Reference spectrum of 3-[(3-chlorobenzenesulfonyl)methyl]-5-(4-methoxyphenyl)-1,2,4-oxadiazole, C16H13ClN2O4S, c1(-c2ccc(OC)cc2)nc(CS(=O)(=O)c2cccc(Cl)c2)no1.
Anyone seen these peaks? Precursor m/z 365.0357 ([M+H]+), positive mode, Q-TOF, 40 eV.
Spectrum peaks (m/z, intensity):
77.039:2[C6H5+] 107.050:3[C7H7O+] 130.972:2[C5H4ClS+] 135.044:100 147.068:2 158.967:5[C6H4ClOS+] 159.068:8 190.074:8[C10H10N2O2+]
